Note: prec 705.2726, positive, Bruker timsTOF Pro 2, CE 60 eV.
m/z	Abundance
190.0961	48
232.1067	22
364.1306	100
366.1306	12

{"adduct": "[2M+Na]+", "formula": "C15H23N3O4S", "groups": "amide, sulfone, piperidine", "smiles": "Cc1nc(C2CCCN(C(=O)CS(=O)(=O)C3CCCC3)C2)no1", "name": "2-(cyclopentanesulfonyl)-1-[3-(5-methyl-1,2,4-oxadiazol-3-yl)piperidin-1-yl]ethan-1-one"}
